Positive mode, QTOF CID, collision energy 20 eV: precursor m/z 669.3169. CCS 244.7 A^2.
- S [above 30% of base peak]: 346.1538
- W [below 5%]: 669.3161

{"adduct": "[2M+Na]+", "neutral_mass": "323.1634", "formula": "C19H21N3O2"}
